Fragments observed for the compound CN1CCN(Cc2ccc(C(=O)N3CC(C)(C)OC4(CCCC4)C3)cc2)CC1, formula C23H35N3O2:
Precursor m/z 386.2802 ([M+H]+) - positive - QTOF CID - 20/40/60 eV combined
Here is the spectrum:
[m/z=386.282, I=100; m/z=91.055, I=18; m/z=118.042, I=14; m/z=368.270, I=11; m/z=286.180, I=11; m/z=217.134, I=9; m/z=105.070, I=8; m/z=99.092, I=6; m/z=90.047, I=5; m/z=168.139, I=5; m/z=258.186, I=5; m/z=126.092, I=4]
